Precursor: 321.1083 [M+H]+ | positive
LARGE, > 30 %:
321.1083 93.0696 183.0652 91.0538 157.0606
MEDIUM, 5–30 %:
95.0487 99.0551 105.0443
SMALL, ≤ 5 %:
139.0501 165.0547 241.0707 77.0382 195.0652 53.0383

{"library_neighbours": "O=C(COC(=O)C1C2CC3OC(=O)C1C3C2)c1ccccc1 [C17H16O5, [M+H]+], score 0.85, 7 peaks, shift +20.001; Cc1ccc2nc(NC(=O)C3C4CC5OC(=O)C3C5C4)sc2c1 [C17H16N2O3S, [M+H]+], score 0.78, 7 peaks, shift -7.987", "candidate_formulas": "C15H16N2O6 (+0.6 ppm), C11H20F4N2S2 (+1.9 ppm), C18H21ClOS (+2.7 ppm), C12H23ClF2O3S (-4.5 ppm); 38 CHNOPSFCl formulas within 5 ppm", "formula": "C15H16N2O6", "fragments": "183.0652 C9H11O4+, 93.0696 C7H9+, 91.0538 C7H7+", "smiles": "Cc1cc(NC(=O)COC(=O)C2C3CC4OC(=O)C2C4C3)no1", "instrument": "Orbitrap ID-X", "collision_energy": "stepped or merged NCE 20/30/60"}
